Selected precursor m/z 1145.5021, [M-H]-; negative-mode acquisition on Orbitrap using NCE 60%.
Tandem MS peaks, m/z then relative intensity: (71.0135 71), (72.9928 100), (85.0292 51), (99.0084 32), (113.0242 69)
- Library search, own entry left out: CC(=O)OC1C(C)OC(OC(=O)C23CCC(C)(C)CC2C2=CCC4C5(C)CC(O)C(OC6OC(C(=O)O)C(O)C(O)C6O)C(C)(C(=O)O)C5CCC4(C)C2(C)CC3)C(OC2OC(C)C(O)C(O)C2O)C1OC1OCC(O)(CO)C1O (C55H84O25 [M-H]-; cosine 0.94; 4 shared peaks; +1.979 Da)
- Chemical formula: C54H82O26
- Write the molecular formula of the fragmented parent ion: C54H81O26-
- Determine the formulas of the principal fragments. 113.0242 C5H5O3-; 99.0084 C4H3O3-; 85.0292 C4H5O2-; 72.9928 C2HO3-; 71.0135 C3H3O2-
- Tentative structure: O=C(O)C1OC(OC2C(OC3C(OC4CCC5(C)C(CCC6(C)C5CC=C5C7CC(C)(C(=O)O)CCC7(C)CCC56C)C4(C)CO)OC(C(=O)O)C(O)C3O)OC(C(=O)O)C(O)C2O)C(OC2OC(C)C(O)C(O)C2O)C(O)C1O
